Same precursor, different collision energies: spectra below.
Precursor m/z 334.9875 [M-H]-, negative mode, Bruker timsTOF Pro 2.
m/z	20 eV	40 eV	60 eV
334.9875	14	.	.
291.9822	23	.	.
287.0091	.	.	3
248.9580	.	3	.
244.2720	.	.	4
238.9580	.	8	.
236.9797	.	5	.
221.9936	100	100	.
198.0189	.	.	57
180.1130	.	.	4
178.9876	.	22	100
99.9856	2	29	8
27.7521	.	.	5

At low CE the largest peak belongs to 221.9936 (C8H4ClF3NO-); by high CE, 178.9876 (C7H3ClF3-) is largest.
{"fragments": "221.9936 C8H4ClF3NO-, 178.9876 C7H3ClF3-, 99.9856 C3H2NOS-", "formula": "C12H8ClF3N2O2S", "smiles": "O=C(NCc1csc(=O)[nH]1)c1ccc(Cl)c(C(F)(F)F)c1", "name": "4-chloro-N-[(2-oxo-2,3-dihydro-1,3-thiazol-4-yl)methyl]-3-(trifluoromethyl)benzamide"}
